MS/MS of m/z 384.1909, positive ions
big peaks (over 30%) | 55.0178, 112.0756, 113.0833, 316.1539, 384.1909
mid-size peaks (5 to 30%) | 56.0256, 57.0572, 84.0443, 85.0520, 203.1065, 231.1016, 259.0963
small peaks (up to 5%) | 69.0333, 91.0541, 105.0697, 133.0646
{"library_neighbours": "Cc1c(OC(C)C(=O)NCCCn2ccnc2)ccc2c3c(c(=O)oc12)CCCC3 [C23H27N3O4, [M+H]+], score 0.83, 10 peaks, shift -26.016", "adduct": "[M+H]+", "candidate_formulas": "C13H26F5N3O4 (-1.9 ppm), C21H25N3O4 (-2.3 ppm), C20H28F2NO2P (+2.7 ppm); 33 CHNOPSFCl formulas within 5 ppm", "formula": "C21H25N3O4", "smiles": "CCCc1cc(=O)oc2cc(OC(C)C(=O)NCCCn3ccnc3)ccc12", "name": "N-[3-(1H-imidazol-1-yl)propyl]-2-[(2-oxo-4-propyl-2H-chromen-7-yl)oxy]propanamide", "instrument": "Orbitrap ID-X, MSn scans merged into one pseudo-MS2", "collision_energy": "merged NCE 20/40/45/60"}
